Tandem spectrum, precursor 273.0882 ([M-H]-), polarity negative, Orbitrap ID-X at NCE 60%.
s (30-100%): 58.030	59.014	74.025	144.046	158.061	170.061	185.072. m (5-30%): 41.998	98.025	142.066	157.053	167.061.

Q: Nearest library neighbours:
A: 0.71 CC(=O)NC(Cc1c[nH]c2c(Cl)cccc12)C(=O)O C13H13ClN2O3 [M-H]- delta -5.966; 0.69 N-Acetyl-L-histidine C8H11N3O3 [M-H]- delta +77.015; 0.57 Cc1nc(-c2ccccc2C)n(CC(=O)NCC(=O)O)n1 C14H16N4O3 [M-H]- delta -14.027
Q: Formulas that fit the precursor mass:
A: C14H14N2O4 (+0.4 ppm), C12H16F2N2OS (+1.2 ppm), C9H15ClN6O2 (+3.6 ppm); 15 CHNOPSFCl formulas within 5 ppm
Q: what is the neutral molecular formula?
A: C14H14N2O4
Q: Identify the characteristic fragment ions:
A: 74.025 = glycinate; 59.014 = acetate or sugar cross-ring ion; 41.998 = cyanate
Q: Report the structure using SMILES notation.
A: CC(=O)NC(Cc1c[nH]c2ccccc(=O)c12)C(=O)O
